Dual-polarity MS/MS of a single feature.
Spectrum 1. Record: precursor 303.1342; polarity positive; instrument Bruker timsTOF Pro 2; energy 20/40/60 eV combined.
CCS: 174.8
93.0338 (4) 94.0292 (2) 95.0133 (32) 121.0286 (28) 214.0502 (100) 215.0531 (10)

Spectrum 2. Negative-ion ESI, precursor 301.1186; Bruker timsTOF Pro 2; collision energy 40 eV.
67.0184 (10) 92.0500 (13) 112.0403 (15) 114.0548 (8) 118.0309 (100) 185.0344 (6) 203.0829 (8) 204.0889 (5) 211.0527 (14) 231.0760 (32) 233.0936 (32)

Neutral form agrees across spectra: 302.1269 from 303.1342 as [M+H]+; 302.1259 from 301.1186 as [M-H]-.
FORMULA	C16H18N2O4
FRAGMENTS	from the [M-H]- precursor, 233.0936 C12H13N2O3-, 231.0760 C12H11N2O3-, 211.0527 C12H7N2O2-, 118.0309 C7H4NO-, 112.0403 C5H6NO2-
SMILES	CCC(CO)NC(=O)c1ccc(NC(=O)c2ccco2)cc1
